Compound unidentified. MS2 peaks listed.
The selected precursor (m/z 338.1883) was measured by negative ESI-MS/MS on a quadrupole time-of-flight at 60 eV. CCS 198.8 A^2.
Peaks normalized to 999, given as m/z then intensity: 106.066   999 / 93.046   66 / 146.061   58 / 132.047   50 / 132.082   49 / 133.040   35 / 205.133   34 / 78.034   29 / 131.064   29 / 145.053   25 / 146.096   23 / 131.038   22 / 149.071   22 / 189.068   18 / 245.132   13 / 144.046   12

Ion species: [M-H]-
Molecule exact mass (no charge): 339.1947
Main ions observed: 146.061 C9H8NO-; 132.047 C8H6NO-; 106.066 C7H8N-
The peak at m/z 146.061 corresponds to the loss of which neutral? C11H16N2O
Molecular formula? C20H25N3O2
functional_groups: amide, benzene ring, pyridine
Structure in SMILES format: CCC(C)NC(=O)c1ccc(NC(=O)CCc2ccncc2)c(C)c1
